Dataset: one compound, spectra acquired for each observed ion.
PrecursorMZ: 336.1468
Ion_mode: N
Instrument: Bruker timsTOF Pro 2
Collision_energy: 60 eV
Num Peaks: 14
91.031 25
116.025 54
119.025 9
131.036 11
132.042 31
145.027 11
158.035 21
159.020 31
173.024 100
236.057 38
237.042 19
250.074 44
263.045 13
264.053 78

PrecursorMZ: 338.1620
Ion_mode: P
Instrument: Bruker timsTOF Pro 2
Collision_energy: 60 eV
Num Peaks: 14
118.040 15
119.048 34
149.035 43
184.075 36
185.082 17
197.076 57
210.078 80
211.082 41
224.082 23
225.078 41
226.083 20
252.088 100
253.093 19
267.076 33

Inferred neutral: 337.1541 from 336.1468 as [M-H]-; 337.1547 from 338.1620 as [M+H]+
FORMULA	C18H19N5O2
FRAGMENTS	from the [M-H]- precursor, 264.053 C13H6N5O2-; 263.045 C13H5N5O2-; 250.074 C13H8N5O-; 236.057 C12H6N5O-; 116.025 C6H2N3-
SMILES	CN1C(=O)C(C)(C)COc2ccc(Nc3ncnc4[nH]ccc34)cc21
